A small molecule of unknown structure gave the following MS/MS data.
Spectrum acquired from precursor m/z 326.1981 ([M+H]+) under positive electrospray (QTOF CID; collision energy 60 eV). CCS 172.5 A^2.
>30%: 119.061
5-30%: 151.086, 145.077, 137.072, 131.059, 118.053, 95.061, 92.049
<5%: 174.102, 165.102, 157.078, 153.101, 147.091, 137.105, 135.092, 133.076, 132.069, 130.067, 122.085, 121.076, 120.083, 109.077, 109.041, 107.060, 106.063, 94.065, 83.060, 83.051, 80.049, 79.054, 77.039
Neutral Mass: 325.1903
Formula: C18H23N5O
Smiles: Cn1nccc1C1OCCC1CNCCn1cnc2ccccc21
Name: [2-(1H-1,3-benzodiazol-1-yl)ethyl]({[(2R,3S)-2-(1-methyl-1H-pyrazol-5-yl)oxolan-3-yl]methyl})amine
